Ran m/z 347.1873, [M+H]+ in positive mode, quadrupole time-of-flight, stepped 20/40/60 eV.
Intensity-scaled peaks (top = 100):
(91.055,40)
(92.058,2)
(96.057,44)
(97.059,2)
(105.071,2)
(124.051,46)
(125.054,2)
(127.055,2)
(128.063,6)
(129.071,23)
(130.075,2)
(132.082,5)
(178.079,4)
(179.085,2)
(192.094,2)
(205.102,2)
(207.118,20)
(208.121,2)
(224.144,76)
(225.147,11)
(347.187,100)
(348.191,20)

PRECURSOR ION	C21H23N4O+
DIAGNOSTIC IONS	91.055 = benzyl/tropylium
FORMULA	C21H22N4O
NAME	1-(1-benzyl-1,2,3,4-tetrahydroisoquinolin-2-yl)-3-(4H-1,2,4-triazol-3-yl)propan-1-one
SMILES	O=C(CCc1nnc[nH]1)N1CCc2ccccc2C1Cc1ccccc1
